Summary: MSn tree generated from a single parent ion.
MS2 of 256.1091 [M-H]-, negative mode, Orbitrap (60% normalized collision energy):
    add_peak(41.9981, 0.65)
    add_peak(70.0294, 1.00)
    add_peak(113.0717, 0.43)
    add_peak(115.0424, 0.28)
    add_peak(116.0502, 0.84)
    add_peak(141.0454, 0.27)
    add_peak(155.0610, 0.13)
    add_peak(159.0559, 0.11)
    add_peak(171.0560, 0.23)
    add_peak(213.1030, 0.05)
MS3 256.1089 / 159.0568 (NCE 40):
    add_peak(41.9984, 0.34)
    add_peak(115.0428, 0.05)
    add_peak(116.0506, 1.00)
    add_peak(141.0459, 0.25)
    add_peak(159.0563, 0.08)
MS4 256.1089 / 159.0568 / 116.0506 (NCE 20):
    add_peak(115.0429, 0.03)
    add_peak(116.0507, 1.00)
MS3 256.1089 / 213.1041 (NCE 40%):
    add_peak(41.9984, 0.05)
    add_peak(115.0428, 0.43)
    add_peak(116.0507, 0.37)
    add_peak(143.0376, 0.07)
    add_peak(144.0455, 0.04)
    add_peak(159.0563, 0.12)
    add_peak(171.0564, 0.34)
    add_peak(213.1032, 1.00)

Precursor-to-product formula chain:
C14H14N3O2-, minus C5H7NO gives C9H7N2O-, minus CHNO gives C8H6N-
C14H14N3O2-, minus CHNO gives C13H13N2O-
{"formula": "C14H15N3O2", "smiles": "C1(C(N)=O)CCN(C(=O)c2ccc3[nH]ccc3c2)C1"}
